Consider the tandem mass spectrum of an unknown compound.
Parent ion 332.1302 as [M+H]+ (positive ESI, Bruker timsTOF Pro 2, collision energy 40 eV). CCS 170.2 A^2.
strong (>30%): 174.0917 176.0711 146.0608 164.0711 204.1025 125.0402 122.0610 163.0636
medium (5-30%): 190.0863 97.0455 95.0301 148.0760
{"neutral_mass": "331.1220", "precursor_ion": "C18H19FNO4+", "fragments": "190.0863 C11H12NO2+; 176.0711 C10H10NO2+; 174.0917 C11H12NO+; 164.0711 C9H10NO2+; 148.0760 C9H10NO+; 125.0402 C7H6FO+; 97.0455 C6H6F+; 95.0301 C6H4F+", "formula": "C18H18FNO4", "rdbe": "10", "name": "7-[3-(4-fluorophenoxy)-2-hydroxypropoxy]-1,2,3,4-tetrahydroquinolin-2-one", "smiles": "C(Oc1ccc(F)cc1)C(O)COc1ccc2c(c1)NC(=O)CC2"}
